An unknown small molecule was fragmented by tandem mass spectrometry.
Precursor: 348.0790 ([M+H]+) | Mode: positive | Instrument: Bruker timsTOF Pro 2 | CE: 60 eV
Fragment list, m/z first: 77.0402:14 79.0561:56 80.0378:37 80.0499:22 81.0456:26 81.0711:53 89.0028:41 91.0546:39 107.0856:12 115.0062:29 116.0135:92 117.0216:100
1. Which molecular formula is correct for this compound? C13H18ClN3O4S
2. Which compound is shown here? 1-[(4-chloro-1-methyl-1H-pyrazol-5-yl)sulfonyl]-octahydro-1H-indole-2-carboxylic acid
3. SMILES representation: N1(S(=O)(=O)c2c(Cl)cnn2C)C(C(=O)O)CC2CCCCC21
